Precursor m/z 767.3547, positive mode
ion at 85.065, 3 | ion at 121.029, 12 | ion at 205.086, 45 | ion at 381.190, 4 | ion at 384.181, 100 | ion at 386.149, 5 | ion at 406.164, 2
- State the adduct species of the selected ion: [2M+H]+
- Best-fit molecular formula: C22H25NO5
- What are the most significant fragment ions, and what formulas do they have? 384.181 C22H26NO5+; 205.086 C12H13O3+; 121.029 C7H5O2+
- Deduced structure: CN(CC1COc2ccccc2O1)C(=O)c1ccc(OCC2CCCO2)cc1
- MS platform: Bruker timsTOF Pro 2
- CE: 20/40/60 eV combined
- CCS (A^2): 275.6
